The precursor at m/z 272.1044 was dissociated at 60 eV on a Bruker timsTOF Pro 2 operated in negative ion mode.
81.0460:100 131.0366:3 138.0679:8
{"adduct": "[M-H]-", "candidate_formulas": "C14H15N3O3 (+1.2 ppm), C7H21ClN5O2P (-1.7 ppm), C12H17F2N3S (+2.0 ppm), C9H16ClN7O (+4.4 ppm), C14H15F4N (-8.7 ppm); 25 CHNOPSFCl formulas within 10 ppm", "formula": "C14H15N3O3", "precursor_ion": "C14H14N3O3-", "fragments": "138.0679 C6H8N3O-; 81.0460 C4H5N2-", "smiles": "c1(C(=O)O)ccc(CN(C)C(=O)c2ccnn2C)cc1"}
